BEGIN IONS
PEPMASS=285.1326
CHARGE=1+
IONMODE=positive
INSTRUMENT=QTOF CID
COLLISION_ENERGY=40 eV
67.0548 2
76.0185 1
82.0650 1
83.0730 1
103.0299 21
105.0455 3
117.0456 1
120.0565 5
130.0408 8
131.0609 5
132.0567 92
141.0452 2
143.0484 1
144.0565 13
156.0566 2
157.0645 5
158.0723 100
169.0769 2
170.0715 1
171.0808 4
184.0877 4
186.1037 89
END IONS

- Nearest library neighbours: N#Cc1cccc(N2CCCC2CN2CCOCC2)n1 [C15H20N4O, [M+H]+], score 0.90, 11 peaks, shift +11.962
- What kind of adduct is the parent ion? [M+H]+
- Calc. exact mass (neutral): 284.1249
- Possible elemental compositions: C13H15F3N4 (+1.6 ppm), C8H18F2N6OS (+7.9 ppm), C8H16N10S (-9.5 ppm); 24 CHNOPSFCl formulas within 10 ppm
- Which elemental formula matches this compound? C13H15F3N4
- Precursor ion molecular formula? C13H16F3N4+
- Assign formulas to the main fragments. 186.1037 C11H12N3+; 158.0723 C9H8N3+; 132.0567 C7H6N3+
- Sum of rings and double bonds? 7
- Structure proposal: N#Cc1ccc(N2CCCC(NCC(F)(F)F)C2)nc1
